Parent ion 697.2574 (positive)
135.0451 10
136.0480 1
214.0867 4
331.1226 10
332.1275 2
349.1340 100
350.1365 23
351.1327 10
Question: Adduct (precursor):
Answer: [2M+H]+
Question: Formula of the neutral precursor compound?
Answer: C16H20N4O3S
Question: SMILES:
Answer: c1ccc(CSc2nnc(N3CCOCC3)n2CC)cc1C(=O)O
Question: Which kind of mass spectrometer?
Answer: Bruker timsTOF Pro 2
Question: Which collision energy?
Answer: stepped 20/40/60 eV
Question: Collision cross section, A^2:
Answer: 241.4
